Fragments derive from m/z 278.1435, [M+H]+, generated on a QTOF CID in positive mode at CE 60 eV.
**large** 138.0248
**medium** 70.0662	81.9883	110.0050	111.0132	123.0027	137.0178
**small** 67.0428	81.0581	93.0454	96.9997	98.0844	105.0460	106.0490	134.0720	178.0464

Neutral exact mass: 277.1361
Candidate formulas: C13H19N5S (+0.4 ppm), C13H16FN5O (+8.4 ppm), C9H19N5O5 (-8.6 ppm); 12 CHNOPSFCl formulas within 10 ppm
Formula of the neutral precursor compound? C13H19N5S
Tentative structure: C1CC(N)CCN1Cc1nc(-c2cnn(C)c2)cs1
What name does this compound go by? 1-{[4-(1-methyl-1H-pyrazol-4-yl)-1,3-thiazol-2-yl]methyl}piperidin-4-amine
